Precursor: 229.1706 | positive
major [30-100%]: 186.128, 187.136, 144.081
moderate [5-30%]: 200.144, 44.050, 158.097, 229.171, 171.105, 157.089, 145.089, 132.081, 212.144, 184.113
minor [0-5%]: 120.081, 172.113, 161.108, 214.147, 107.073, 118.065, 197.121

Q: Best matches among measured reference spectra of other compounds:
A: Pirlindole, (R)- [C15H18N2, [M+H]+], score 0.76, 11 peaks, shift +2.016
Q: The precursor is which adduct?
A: [M+H]+
Q: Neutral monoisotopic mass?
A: 228.1626
Q: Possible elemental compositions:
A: C12H21FN2O (-2.1 ppm), C15H20N2 (+3.0 ppm), C5H18F2N8 (+4.7 ppm)
Q: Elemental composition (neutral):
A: C15H20N2
Q: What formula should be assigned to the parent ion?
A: C15H21N2+
Q: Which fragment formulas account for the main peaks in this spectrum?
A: 200.144 C14H18N+, 187.136 C13H17N+, 186.128 C13H16N+, 171.105 C12H13N+, 158.097 C11H12N+, 157.089 C11H11N+, 144.081 C10H10N+, 44.050 C2H6N+
Q: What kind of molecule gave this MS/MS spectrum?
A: Benzodiazepines / 1,4-benzodiazepines
Q: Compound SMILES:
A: c1cc2c3c(c1)C1CCCC1CN3CCNC2
Q: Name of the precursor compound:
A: Vabicaserin
Q: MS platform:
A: Orbitrap ID-X
Q: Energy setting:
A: NCE 45%
